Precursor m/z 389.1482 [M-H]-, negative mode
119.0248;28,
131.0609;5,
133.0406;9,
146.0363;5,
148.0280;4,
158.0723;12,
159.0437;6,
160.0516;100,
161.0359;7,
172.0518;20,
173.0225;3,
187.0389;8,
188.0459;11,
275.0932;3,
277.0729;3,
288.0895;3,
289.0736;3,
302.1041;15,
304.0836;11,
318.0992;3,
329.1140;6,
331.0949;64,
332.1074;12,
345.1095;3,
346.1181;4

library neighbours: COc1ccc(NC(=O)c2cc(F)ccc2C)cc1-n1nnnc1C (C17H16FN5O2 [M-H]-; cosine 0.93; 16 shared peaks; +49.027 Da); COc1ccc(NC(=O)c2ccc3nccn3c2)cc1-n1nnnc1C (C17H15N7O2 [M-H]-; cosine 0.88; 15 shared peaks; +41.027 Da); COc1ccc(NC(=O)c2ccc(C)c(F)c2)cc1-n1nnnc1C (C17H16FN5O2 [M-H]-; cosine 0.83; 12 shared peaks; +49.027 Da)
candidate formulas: C19H18N8O2 (+0.5 ppm), C21H27ClN2OS (+5.7 ppm), C12H23FN10S2 (+5.7 ppm), C18H25F3N2O2S (-8.7 ppm); 116 CHNOPSFCl formulas within 10 ppm
formula: C19H18N8O2
groups: amide, methoxy, benzene ring
smiles: COc1ccc(NC(=O)c2ccc(-n3cncn3)cc2C)cc1-n1nnnc1C
instrument: Bruker timsTOF Pro 2
collision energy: 40 eV
ccs: 202.3
